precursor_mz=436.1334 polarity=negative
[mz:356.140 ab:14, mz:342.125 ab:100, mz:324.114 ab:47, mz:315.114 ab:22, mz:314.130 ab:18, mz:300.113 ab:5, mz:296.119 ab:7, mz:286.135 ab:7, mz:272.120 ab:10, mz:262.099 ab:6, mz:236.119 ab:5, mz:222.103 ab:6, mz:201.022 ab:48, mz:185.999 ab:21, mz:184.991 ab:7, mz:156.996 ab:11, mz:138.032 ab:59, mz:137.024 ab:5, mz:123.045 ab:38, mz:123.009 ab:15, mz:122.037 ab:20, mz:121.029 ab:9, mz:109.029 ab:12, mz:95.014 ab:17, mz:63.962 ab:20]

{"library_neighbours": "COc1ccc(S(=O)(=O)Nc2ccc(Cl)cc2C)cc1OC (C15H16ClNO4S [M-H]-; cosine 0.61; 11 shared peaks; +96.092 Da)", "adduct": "[M-H]-", "neutral_mass": "437.1409", "formula": "C23H23N3O4S", "precursor_ion": "C23H22N3O4S-", "fragments": "201.022 C8H9O4S-, 123.045 C7H7O2-, 122.037 C7H6O2-", "smiles": "COc1ccc(S(=O)(=O)Nc2cc(-c3cn4ccc(C)cc4n3)ccc2C)cc1OC", "name": "3,4-DIMETHOXY-N-(2-METHYL-5-{7-METHYLIMIDAZO[1,2-A]PYRIDIN-2-YL}PHENYL)BENZENE-1-SULFONAMIDE", "instrument": "Orbitrap ID-X", "collision_energy": "NCE 60"}
